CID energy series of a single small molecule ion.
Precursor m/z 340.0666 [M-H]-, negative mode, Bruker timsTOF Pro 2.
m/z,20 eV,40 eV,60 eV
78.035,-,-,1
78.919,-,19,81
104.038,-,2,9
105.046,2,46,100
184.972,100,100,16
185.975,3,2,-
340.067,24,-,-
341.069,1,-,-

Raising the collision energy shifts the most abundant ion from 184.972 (C6H6BrN2-) to 105.046 (C6H5N2-).
Fragments: 184.972 C6H6BrN2-; 105.046 C6H5N2-; 78.919 Br-
Formula: C14H20BrN3O2
Smiles: Cc1nccc(NC(=O)NCC2(C)CCCCO2)c1Br
